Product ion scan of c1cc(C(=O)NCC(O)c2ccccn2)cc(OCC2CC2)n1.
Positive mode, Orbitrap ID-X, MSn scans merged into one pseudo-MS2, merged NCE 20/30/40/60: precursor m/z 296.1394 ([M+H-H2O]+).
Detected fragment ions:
296.1397	100	C17H18N3O2+
122.0235	60	C6H4NO2+
242.0924	59	C13H12N3O2+
94.0285	36	C5H4NO+
176.0703	33	C10H10NO2+
55.0540	22	C4H7+
56.0494	16
93.0572	13	C6H7N+
